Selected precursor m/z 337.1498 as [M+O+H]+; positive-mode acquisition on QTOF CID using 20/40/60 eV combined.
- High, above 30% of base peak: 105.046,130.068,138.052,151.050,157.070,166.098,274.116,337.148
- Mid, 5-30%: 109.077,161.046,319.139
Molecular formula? C13H19F3N4O2
Best-matching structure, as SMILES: Cn1cc(C2CN(CC(C)(O)C(F)(F)F)CC2C(N)=O)cn1
